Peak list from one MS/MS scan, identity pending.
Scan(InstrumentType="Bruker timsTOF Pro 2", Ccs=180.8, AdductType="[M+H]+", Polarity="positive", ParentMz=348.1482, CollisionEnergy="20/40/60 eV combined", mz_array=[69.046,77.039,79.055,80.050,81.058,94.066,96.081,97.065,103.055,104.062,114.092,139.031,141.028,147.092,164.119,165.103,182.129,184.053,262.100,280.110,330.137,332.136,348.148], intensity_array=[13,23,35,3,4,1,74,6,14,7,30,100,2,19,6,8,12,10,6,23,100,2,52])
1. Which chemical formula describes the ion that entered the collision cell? C18H23ClN3O2+
2. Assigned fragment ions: 330.137 C18H21ClN3O+, 139.031 C8H8Cl+, 96.081 C6H10N+
3. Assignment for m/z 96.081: C6H10N+
4. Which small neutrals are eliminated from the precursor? H2O (water) to 330.137
5. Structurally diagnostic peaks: 77.039 = phenyl
6. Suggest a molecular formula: C18H22ClN3O2
7. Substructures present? amide; alcohol; benzene ring; pyrazole; aryl chloride
8. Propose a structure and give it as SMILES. Cc1ccc(CC(=O)NC2CC(Cn3cccn3)CC2O)c(Cl)c1
9. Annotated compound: rac-2-(2-chloro-4-methylphenyl)-N-[(1R,2R)-2-hydroxy-4-[(1H-pyrazol-1-yl)methyl]cyclopentyl]acetamide
